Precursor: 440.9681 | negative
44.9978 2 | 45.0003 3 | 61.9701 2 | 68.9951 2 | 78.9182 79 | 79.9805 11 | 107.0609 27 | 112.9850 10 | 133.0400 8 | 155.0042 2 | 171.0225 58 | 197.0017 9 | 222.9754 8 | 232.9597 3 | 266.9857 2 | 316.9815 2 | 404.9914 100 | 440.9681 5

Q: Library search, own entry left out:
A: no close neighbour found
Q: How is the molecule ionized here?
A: [M+Cl]-
Q: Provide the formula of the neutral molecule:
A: C17H15BrN2O3S
Q: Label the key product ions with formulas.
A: 404.9914 C17H14BrN2O3S-; 79.9805 H2NO2S-; 78.9182 Br-
Q: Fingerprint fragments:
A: 78.9182 = bromide
Q: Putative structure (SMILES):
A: NS(=O)(=O)c1cccc(NC(=O)C2C3Cc4c(Br)cccc4C32)c1
Q: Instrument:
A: Orbitrap ID-X
Q: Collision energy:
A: merged NCE 15/20/60
